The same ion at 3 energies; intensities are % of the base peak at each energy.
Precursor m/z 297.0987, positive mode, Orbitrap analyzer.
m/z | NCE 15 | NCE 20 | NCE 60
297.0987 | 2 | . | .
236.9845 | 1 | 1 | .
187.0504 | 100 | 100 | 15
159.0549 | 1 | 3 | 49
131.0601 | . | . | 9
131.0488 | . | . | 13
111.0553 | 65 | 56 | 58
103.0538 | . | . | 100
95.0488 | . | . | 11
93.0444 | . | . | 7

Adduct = [M+H]+
Fragments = 187.0504 C10H7N2O2+; 159.0549 C9H7N2O+; 111.0553 C5H7N2O+
Formula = C15H12N4O3
Smiles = O=C(Cc1n[nH]c(=O)c2ccccc12)Nc1ccc[nH]c1=O
